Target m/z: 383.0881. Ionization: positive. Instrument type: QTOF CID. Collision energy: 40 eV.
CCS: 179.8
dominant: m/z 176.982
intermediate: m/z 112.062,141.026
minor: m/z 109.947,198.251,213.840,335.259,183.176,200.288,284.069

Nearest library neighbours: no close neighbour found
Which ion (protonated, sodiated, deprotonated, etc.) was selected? [M+H]+
From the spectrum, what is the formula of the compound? C17H16F2N2O4S
SMILES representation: O=C(Oc1ccccc1)N1CCN(S(=O)(=O)c2c(F)cccc2F)CC1
